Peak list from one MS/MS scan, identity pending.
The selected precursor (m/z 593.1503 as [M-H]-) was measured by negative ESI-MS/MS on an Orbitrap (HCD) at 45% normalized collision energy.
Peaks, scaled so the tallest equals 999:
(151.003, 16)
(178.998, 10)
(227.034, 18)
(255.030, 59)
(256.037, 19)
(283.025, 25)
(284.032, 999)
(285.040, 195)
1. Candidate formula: C27H30O15
2. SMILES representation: CC1OC(Oc2c(-c3ccc(O)cc3)oc3cc(O)cc(O)c3c2=O)C(OC2OC(CO)C(O)C(O)C2O)C(O)C1O
3. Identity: Kaempferol-3-O-glucosyl(1-2)rhamnoside
4. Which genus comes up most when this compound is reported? Ginkgo
